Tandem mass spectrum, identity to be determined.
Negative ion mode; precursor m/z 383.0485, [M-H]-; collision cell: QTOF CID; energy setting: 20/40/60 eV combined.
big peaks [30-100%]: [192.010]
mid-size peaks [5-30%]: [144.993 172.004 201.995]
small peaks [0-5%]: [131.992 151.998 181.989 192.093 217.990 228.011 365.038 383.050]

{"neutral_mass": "384.0556", "precursor_ion": "C17H11F4N2O2S-", "fragments": "192.010 C7H5F3NS-, 181.989 C8H2F2NS-, 172.004 C7H4F2NS-", "formula": "C17H12F4N2O2S", "rdbe": "11", "groups": "amide, lactam, thioether, benzene ring, trifluoromethyl, aryl fluoride", "smiles": "S1c2ccc(C(F)(F)F)cc2NC(=O)C1CC(=O)Nc1ccc(F)cc1"}
